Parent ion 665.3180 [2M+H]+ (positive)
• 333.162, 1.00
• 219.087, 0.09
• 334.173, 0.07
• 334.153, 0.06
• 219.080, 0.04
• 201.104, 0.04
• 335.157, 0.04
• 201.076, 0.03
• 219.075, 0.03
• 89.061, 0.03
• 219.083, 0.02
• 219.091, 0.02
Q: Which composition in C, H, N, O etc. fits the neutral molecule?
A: C18H24N2O2S
Q: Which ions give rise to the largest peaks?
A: 201.104 C12H13N2O+
Q: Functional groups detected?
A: amide, lactam, thioether, benzene ring
Q: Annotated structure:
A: C1CCCC1Sc1ccc(C)cc1C(=O)N1CCNC(=O)CC1
Q: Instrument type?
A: Bruker timsTOF Pro 2
Q: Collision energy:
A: 20 eV
Q: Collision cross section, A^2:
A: 259.3
